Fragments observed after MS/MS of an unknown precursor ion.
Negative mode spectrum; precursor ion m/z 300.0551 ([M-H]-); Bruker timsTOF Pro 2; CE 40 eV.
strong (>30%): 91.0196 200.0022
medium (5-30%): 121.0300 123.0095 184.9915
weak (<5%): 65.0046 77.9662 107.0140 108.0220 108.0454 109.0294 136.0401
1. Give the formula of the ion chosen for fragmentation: C12H14NO6S-
2. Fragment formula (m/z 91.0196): C6H3O-
3. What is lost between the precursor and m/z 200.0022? C5H8O2
4. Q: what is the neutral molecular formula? C12H15NO6S
5. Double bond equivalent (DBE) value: 6
6. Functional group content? carboxylic acid; sulfonamide; benzene ring
7. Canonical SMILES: CC(C)C(NS(=O)(=O)c1cccc2c1OCO2)C(=O)O
8. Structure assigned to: (2R)-2-(1,3-dioxaindane-4-sulfonamido)-3-methylbutanoic acid
